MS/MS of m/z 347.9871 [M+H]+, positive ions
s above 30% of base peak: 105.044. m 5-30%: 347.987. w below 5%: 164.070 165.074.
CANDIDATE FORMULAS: C15H4F3N3S2 (-0.1 ppm), C14H7Cl2N5S (-0.3 ppm), C15H4F2NO5P (+0.9 ppm), C9H4ClF2N7O2S (-1.6 ppm), C10H7F5NO3PS (-1.8 ppm); 53 CHNOPSFCl formulas within 5 ppm
FORMULA: C14H7Cl2N5S
PRECURSOR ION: C14H8Cl2N5S+
SMILES: Clc1ccc(-c2nn3c(-c4ccncc4)nnc3s2)c(Cl)c1
NAME: 6-(2,4-dichlorophenyl)-3-(4-pyridinyl)[1,2,4]triazolo[3,4-b][1,3,4]thiadiazole
INSTRUMENT: Orbitrap ID-X
COLLISION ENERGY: NCE 45
